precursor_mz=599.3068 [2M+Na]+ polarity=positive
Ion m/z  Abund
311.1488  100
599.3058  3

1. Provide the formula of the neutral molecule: C15H20N4O2
2. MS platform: Bruker timsTOF Pro 2
3. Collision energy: 20 eV
4. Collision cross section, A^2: 245.6
